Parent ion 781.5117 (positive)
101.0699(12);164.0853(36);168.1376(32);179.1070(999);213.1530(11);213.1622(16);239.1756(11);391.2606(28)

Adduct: [2M+H]+. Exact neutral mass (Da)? 390.2519. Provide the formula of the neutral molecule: C22H34N2O4. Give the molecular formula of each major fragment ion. 179.1070 C11H15O2+, 168.1376 C10H18NO+. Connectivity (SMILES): COc1cc(C)c(C(C)NC(=O)CN2CCOC3(CCCCC3)C2)cc1OC. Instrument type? Bruker timsTOF Pro 2. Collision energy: 60 eV. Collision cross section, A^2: 280.5.
